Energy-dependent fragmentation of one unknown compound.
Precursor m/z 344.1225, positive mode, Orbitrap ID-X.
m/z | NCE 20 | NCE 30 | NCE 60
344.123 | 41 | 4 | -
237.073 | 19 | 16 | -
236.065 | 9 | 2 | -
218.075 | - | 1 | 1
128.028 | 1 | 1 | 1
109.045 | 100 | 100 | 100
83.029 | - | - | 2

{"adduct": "[M+H]+", "fragments": "109.045 C7H6F+", "formula": "C18H18FN3OS", "smiles": "Cc1ccccc1OCc1nnc(SCc2ccc(F)cc2)n1C"}
